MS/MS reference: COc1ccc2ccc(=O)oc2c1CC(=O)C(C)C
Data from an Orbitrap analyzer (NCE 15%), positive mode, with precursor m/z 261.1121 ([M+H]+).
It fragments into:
189.054	999	C11H9O3+
201.054	22	C12H9O3+
243.102	295	C15H15O3+
261.112	244	C15H17O4+
